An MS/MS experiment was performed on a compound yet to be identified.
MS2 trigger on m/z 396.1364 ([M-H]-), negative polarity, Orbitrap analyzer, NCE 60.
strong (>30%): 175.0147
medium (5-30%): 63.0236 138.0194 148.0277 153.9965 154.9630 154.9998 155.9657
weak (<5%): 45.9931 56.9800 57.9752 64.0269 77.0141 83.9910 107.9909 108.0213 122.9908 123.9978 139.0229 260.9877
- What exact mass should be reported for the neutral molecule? 397.1438
- For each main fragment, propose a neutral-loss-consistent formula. 175.0147 C8H3N2O3-; 148.0277 C7H4N2O2-; 77.0141 C4HN2-; 63.0236 C5H3-
- State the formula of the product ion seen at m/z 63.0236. C5H3-
- Predicted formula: C21H20FN3O4
- Does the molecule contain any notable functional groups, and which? amide, benzene ring, piperidine, aryl fluoride
- Structural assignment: O=C(Nc1ccc2[nH]c(=O)oc2c1)C(=O)N1CCC(Cc2ccc(F)cc2)CC1
- Which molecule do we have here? Radiprodil
